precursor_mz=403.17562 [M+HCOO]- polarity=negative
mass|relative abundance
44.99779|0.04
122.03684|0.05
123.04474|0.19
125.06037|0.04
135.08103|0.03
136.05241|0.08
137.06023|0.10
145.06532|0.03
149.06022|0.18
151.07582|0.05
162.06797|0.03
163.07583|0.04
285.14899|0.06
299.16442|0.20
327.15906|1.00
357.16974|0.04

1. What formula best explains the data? C21H26O5
2. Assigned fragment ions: 327.15906 C20H23O4-; 299.16442 C19H23O3-; 123.04474 C7H7O2-
3. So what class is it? Lipids and lipid-like molecules > Steroids and steroid derivatives > Hydroxysteroids
4. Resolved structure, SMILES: CC12C=CC(=O)C=C1CCC1C2C(=O)CC2(C)C1CCC2(O)C(=O)CO
5. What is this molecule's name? prednisone
6. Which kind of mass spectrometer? Orbitrap ID-X
7. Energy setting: NCE 15/20/60 merged
